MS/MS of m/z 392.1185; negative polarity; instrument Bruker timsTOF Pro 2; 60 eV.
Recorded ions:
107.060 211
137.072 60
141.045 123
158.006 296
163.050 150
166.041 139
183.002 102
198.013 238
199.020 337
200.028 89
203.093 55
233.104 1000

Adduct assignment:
[M-H]-
Peak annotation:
200.028 C10H6N3S-; 198.013 C10H4N3S-; 183.002 C10H3N2S-; 163.050 C8H7N2O2-; 158.006 C9H4NS-; 137.072 C7H9N2O-; 107.060 C6H7N2-
What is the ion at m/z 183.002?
C10H3N2S-
Which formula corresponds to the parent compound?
C20H19N5O2S
Rings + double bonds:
14
Identify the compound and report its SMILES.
CCn1nccc1C1OCCC1C(=O)Nc1nc(-c2ccc(C#N)cc2)cs1
